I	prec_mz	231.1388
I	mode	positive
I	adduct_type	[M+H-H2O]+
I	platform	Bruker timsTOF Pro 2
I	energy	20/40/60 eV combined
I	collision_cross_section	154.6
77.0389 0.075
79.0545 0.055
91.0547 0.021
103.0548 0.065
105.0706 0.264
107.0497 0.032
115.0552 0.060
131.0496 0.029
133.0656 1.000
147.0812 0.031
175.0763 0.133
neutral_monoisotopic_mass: 248.1412. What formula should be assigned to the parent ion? C15H19O2+. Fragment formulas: 175.0763 C11H11O2+, 133.0656 C9H9O+, 105.0706 C8H9+, 103.0548 C8H7+, 77.0389 C6H5+. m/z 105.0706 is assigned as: C8H9+. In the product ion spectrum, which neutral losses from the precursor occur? C4H8 (butene) to 175.0763. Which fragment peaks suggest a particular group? 77.0389 = phenyl. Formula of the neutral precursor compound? C15H20O3. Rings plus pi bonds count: 6. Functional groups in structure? carboxylic acid; benzene ring. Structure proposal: CC(C)COc1ccc(C2(C(=O)O)CCC2)cc1.
